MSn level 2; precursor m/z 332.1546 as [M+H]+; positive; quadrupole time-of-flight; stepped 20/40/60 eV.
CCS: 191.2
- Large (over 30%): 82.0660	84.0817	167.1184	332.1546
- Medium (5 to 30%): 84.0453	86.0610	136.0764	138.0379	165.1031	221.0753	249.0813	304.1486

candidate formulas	C11H24F2N3O4P (+0.2 ppm), C8H23ClFN9S (+1.1 ppm), C16H21N5OS (+1.9 ppm), C11H16F3N9 (-2.3 ppm), C11H21F4N5S (+5.9 ppm); 42 CHNOPSFCl formulas within 10 ppm
formula	C16H21N5OS
diagnostic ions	84.0817 = tetrahydropyridinium (piperidine type)
name	4-(5-methyl-4-{4H,5H,6H,7H-thieno[3,2-c]pyridine-5-carbonyl}-1H-1,2,3-triazol-1-yl)piperidine
smiles	Cc1c(C(=O)N2CCc3sccc3C2)nnn1C1CCNCC1
